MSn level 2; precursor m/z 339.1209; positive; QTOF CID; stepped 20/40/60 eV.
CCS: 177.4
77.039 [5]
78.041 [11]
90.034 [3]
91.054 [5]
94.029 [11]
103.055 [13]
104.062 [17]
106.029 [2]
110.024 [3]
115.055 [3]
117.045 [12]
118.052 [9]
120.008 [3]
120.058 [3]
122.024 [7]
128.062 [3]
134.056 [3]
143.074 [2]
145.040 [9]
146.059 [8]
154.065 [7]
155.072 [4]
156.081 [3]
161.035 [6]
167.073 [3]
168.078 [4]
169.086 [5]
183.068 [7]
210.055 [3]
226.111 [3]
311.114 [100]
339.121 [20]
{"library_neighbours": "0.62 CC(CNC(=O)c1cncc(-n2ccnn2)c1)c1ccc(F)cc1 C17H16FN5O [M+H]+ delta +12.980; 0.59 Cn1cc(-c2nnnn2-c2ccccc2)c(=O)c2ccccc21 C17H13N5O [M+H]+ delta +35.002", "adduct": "[M+H]+", "candidate_formulas": "C16H14N6O3 (+2.6 ppm), C12H19FN2O8 (+3.2 ppm), C17H19FO6 (-8.7 ppm); 79 CHNOPSFCl formulas within 10 ppm", "formula": "C16H14N6O3", "fragments": "118.052 C7H6N2+; 117.045 C7H5N2+; 104.062 C8H8+; 103.055 C8H7+; 94.029 C5H4NO+", "diagnostic_ions": "91.054 = benzyl/tropylium, 77.039 = phenyl", "smiles": "O=C(NCCc1cccc([N+](=O)[O-])c1)c1cncc(-n2ccnn2)c1"}
